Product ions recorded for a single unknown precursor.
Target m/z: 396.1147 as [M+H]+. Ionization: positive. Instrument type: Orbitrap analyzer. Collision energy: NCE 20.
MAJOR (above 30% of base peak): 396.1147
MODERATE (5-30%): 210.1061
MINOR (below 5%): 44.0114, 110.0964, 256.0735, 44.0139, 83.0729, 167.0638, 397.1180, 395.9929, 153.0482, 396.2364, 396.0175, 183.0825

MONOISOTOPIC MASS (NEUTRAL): 395.1070. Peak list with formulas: 210.1061 C10H16N3S+. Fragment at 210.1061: C10H16N3S+. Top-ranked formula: C18H22ClN3O3S. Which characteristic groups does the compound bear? ester; methoxy; tertiary amine; benzene ring; piperidine; aryl chloride. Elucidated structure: COC(=O)c1ccc(OCCN2CCCC(c3nnc(C)s3)C2)c(Cl)c1.
